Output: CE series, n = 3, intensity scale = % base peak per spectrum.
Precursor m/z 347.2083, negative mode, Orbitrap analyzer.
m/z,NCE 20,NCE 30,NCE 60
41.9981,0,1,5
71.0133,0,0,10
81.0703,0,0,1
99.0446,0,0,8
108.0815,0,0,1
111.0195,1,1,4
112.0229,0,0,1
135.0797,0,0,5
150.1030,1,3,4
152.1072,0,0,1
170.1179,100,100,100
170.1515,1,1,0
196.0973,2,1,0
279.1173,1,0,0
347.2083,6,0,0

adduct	[M-H]-
fragments	170.1179 C9H16NO2-
formula	C18H28N4O3
smiles	Cc1ccc(NC(=O)NC(C)C2CC(C(=O)O)C2(C)C)c(N(C)C)n1
